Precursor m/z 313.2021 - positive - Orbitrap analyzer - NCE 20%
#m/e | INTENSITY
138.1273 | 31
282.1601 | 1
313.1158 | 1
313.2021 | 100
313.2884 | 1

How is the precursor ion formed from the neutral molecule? [M+H]+
Suggest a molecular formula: C18H24N4O
Write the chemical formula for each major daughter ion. 138.1273 C9H16N+
What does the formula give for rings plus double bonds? 9
Chemical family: Benzopyrazoles / Indazoles
Give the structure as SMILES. CN1C2CCCC1CC(NC(=O)c1nn(C)c3ccccc13)C2
Identified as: exo-Granisetron
